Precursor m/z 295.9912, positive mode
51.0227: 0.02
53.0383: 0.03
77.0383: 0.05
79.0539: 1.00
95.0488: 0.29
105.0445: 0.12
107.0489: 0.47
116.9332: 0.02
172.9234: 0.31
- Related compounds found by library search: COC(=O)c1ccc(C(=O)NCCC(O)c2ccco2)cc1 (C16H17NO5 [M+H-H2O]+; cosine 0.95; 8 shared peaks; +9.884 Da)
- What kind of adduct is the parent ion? [M+H-H2O]+
- MONOISOTOPIC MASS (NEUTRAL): 312.9950
- Which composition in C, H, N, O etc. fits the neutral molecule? C12H12BrNO4
- Major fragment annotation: 172.9234 C5H2BrO2+, 107.0489 C7H7O+, 95.0488 C6H7O+, 79.0539 C6H7+, 77.0383 C6H5+, 53.0383 C4H5+
- Detected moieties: amide; alcohol; furan; aryl bromide
- Give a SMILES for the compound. c1ccoc1C(O)CCNC(=O)c1ccc(Br)o1
- Which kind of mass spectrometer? Orbitrap ID-X
- Collision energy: NCE 60%
